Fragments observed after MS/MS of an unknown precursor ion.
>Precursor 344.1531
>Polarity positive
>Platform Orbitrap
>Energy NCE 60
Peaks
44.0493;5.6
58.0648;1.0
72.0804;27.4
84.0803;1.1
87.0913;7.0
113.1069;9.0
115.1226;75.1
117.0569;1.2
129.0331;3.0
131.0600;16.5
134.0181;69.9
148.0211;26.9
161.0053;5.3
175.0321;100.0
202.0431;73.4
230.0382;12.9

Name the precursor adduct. [M+H]+
MolecularFormula: C17H21N5OS
Assigned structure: CCN1CCN(C(c2ccccc2)c2sc3ncnn3c2O)CC1
